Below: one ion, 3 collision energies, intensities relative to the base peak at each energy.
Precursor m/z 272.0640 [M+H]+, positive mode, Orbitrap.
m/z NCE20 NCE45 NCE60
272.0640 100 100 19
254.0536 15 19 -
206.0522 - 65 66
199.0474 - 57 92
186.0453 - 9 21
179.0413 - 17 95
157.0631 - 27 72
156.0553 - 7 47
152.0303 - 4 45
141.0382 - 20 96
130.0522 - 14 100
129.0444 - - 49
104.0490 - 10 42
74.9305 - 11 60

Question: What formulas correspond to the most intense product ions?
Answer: 254.0536 C11H7F3N3O+; 206.0522 C10H6F2N3+; 186.0453 C10H5FN3+; 157.0631 C9H7N3+; 156.0553 C9H6N3+
Question: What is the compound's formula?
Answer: C11H8F3N3O2
Question: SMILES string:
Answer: C(=O)(O)c1cc2nc(C3CC3)cc(C(F)(F)F)n2n1
